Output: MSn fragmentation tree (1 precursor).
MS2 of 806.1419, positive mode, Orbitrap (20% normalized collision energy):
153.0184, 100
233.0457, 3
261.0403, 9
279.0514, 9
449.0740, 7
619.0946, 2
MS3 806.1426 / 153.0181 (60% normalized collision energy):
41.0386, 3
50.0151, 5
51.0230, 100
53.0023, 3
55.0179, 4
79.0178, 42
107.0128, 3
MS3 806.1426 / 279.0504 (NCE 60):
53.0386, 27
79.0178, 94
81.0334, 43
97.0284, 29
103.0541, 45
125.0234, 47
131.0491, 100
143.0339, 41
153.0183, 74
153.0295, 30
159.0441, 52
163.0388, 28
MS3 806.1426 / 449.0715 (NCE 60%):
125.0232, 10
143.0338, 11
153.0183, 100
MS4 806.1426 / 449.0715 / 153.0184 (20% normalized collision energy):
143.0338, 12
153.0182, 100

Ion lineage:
C34H32NO22+, minus C27H27NO18 gives C7H5O4+
C34H32NO22+, minus C14H15NO10 gives C20H17O12+, minus C13H12O8 gives C7H5O4+
adduct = [M+NH4]+
formula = C34H28O22
smiles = O=C(OCC1OC(OC(=O)c2cc(O)c(O)c(O)c2)C(O)C(OC(=O)c2cc(O)c(O)c(O)c2)C1OC(=O)c1cc(O)c(O)c(O)c1)c1cc(O)c(O)c(O)c1
name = 1,3,4,6-Tetragalloylglucose
main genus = Euphorbia
